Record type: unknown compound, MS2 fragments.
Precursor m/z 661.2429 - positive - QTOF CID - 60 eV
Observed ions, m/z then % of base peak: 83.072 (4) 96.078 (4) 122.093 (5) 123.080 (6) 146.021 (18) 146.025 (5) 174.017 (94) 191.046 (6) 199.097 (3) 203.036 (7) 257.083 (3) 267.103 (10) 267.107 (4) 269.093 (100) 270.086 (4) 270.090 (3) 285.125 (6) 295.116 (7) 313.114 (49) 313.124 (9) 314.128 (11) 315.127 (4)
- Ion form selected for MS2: [2M+H]+
- So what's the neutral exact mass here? 330.1191
- Which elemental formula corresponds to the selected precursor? C30H35F6N4O6+
- Identify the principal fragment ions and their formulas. 123.080 C8H11O+; 83.072 C5H9N+
- Propose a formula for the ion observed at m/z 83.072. C5H9N+
- What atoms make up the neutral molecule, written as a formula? C15H17F3N2O3
- Rings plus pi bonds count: 7
- Structural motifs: carboxylic acid, amide, pyridine, piperidine, trifluoromethyl
- Candidate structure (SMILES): C(=O)(O)CCC1CCCN(C(=O)c2ncccc2C(F)(F)F)C1
